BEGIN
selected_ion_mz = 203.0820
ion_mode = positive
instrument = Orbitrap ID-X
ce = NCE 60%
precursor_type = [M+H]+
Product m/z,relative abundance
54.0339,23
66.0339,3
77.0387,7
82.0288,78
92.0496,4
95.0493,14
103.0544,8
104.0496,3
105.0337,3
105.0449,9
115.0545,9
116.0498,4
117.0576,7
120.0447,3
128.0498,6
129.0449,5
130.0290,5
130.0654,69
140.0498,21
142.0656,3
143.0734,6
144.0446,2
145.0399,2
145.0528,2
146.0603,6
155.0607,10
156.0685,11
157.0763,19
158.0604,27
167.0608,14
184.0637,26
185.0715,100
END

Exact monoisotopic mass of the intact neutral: 202.0742. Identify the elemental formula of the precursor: C11H11N2O2+. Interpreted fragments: 185.0715 C11H9N2O+, 184.0637 C11H8N2O+, 167.0608 C11H7N2+, 158.0604 C10H8NO+, 157.0763 C10H9N2+. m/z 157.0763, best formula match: C10H9N2+. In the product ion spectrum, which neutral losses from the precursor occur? H2O (water) to 185.0715; H4O2 (two waters) to 167.0608. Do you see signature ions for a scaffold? 77.0387 = phenyl. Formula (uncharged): C11H10N2O2. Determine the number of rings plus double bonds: 8. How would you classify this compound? Organoheterocyclic compounds > Diazanaphthalenes > Benzodiazines. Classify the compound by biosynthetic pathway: Alkaloids; Anthranilic acid alkaloids; Quinazoline alkaloids. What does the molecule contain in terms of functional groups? alcohol; benzene ring; pyrimidine. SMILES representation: O=c1c2ccccc2nc2n1CCC2O. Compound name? Vasicinone.
